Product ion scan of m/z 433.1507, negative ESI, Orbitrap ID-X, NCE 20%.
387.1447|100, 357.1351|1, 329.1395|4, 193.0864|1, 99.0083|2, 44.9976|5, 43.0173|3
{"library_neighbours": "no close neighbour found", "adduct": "[M+HCOO]-", "candidate_formulas": "C12H26FN4O7P (+0.5 ppm), C21H24O7 (+0.8 ppm), C11H22F2N6O7 (+1.8 ppm), C14H22ClFN8O2 (-3.4 ppm); 59 CHNOPSFCl formulas within 5 ppm", "formula": "C21H24O7", "class": "Lignans, neolignans and related compounds / Furanoid lignans", "np_class": "Shikimates and Phenylpropanoids; Lignans; Dibenzylbutyrolactone lignans", "groups": "lactone; phenol; alcohol; methoxy; benzene ring", "name": "Trachelogenin", "smiles": "COc1cc(CC2(O)C(=O)OCC2Cc2ccc(OC)c(OC)c2)ccc1O", "reported_from": "Ipomoea cairica, Trachelospermum axillare and 3 more"}
